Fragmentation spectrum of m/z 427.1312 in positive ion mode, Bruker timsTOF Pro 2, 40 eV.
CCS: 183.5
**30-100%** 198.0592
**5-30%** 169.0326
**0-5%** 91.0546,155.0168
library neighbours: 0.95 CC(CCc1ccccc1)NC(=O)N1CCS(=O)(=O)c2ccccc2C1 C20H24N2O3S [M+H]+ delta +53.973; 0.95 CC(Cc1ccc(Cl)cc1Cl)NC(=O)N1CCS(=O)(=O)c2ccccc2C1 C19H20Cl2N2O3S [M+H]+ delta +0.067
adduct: [M+H]+
formula: C20H21F3N2O3S
precursor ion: C20H22F3N2O3S+
rdbe: 10
smiles: CC(Cc1ccc(C(F)(F)F)cc1)NC(=O)N1CCS(=O)(=O)c2ccccc2C1
